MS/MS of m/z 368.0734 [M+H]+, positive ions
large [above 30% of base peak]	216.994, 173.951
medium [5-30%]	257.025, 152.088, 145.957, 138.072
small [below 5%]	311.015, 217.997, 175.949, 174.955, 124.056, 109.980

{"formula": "C17H16Cl2FN3O", "fragments": "257.025 C11H11Cl2N2O+, 216.994 C8H7Cl2N2O+, 173.951 C6H2Cl2NO+, 152.088 C9H11FN+, 138.072 C8H9FN+", "smiles": "CC1CN(c2ccccc2F)CCN1C(=O)c1c(Cl)cncc1Cl", "instrument": "Bruker timsTOF Pro 2", "collision_energy": "40 eV", "ccs": "179.4"}
